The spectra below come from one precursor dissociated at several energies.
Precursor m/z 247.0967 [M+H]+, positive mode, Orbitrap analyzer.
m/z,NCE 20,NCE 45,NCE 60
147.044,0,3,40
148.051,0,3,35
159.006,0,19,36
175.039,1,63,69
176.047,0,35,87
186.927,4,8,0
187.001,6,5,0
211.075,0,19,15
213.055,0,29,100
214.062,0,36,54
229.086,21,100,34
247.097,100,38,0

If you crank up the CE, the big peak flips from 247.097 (C14H15O4+) to 213.055 (C13H9O3+).
1. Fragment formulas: 229.086 C14H13O3+; 214.062 C13H10O3+; 213.055 C13H9O3+; 211.075 C14H11O2+; 176.047 C10H8O3+; 175.039 C10H7O3+; 148.051 C9H8O2+; 147.044 C9H7O2+
2. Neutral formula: C14H14O4
3. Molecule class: Coumarins and derivatives / Pyranocoumarins
4. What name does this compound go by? Decursinol, (-)-
5. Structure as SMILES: CC1(C)Oc2cc3oc(=O)ccc3cc2CC1O
6. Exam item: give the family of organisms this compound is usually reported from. Apiaceae
